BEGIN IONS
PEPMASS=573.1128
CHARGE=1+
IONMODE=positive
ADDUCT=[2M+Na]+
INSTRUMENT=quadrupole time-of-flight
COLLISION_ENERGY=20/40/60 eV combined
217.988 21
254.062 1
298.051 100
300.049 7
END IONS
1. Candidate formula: C14H13NO3S
2. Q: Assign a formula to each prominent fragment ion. 298.051 C14H13NNaO3S+, 217.988 C8H5NNaO3S+
3. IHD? 9
4. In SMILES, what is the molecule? O=C(OC1(C2CC2)CC1)c1csc(-c2ccco2)n1
5. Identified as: [1,1'-bi(cyclopropane)]-1-yl 2-(furan-2-yl)-1,3-thiazole-4-carboxylate
